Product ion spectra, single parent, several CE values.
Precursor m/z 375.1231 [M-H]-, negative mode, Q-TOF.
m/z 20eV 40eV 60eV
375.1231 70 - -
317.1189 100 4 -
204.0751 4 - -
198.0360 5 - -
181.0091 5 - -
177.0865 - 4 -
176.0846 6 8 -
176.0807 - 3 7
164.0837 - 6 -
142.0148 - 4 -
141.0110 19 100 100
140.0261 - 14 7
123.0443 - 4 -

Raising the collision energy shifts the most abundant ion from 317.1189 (C16H18ClN4O-) to 141.0110 (C7H6ClO-).
1. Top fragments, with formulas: 317.1189 C16H18ClN4O-, 141.0110 C7H6ClO-
2. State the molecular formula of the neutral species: C18H21ClN4O3
3. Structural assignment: Cc1cc(Cl)ccc1OCC(=O)NCC1CCn2ncc(C(N)=O)c2C1
